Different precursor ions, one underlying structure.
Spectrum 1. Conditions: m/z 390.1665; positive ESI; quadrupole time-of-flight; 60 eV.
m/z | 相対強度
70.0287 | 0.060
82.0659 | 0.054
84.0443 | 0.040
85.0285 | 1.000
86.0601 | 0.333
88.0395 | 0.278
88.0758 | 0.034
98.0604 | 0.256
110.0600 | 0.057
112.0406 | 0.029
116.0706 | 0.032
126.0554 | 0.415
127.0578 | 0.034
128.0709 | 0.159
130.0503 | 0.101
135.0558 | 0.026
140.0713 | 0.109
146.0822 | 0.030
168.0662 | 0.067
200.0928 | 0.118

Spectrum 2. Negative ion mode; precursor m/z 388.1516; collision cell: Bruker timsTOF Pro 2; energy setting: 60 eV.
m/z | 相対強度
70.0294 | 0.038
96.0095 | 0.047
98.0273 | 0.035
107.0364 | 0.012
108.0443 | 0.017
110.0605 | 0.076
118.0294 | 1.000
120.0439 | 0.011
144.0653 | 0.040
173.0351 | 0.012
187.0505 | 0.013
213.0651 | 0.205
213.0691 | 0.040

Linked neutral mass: 389.1592 from 390.1665 as [M+H]+, 389.1589 from 388.1516 as [M-H]-
1. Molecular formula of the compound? C19H23N3O6
2. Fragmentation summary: from the [M+H]+ precursor, 126.0554 C6H8NO2+, 98.0604 C5H8NO+, 88.0395 C3H6NO2+, 86.0601 C4H8NO+, 85.0285 C4H5O2+
3. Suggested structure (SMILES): C(C)Oc1ccc(-c2noc(CCC(=O)N3CCOC(CC(=O)O)C3)n2)cc1
4. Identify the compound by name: 2-(4-{3-[3-(4-ethoxyphenyl)-1,2,4-oxadiazol-5-yl]propanoyl}morpholin-2-yl)acetic acid
